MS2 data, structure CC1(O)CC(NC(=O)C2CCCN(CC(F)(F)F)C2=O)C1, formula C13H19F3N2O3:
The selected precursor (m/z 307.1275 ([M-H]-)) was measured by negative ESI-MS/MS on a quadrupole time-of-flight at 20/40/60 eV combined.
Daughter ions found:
- 92.0514 110
- 119.0618 38
- 120.0459 47
- 135.0545 21
- 140.0520 192
- 160.0577 115
- 180.0639 71
- 183.0578 367
- 203.0641 71
- 223.0701 129
- 267.1162 79
- 287.1216 143
- 307.1282 1000
